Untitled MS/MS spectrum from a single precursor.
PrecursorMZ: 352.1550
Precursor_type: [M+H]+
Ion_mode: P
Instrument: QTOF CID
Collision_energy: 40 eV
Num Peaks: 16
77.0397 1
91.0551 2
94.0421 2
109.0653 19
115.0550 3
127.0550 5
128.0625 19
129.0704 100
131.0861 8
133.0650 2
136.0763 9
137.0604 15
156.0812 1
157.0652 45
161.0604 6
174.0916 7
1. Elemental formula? C21H21NO4
2. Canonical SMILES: COc1cccc(C(CC(=O)O)NC(=O)C2C3Cc4ccccc4C32)c1
